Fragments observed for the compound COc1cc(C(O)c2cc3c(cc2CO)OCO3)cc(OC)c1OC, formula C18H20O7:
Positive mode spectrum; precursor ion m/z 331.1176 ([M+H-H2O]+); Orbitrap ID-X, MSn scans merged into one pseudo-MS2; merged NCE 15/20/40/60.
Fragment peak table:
#m/z	norm. int.	assignment
51.0229	0.11
77.0385	0.34	C6H5+
79.0540	0.13	C6H7+
95.0490	0.12	C6H7O+
105.0333	0.06	C7H5O+
135.0439	0.27	C8H7O2+
163.0389	1.00	C9H7O3+
166.0624	0.05	C9H10O3+
181.0860	0.03	C10H13O3+
224.0468	0.03
239.0701	0.05	C15H11O3+
267.0649	0.04	C16H11O4+
282.0887	0.08	C17H14O4+
313.1072	0.07	C18H17O5+
331.1178	0.03	C18H19O6+
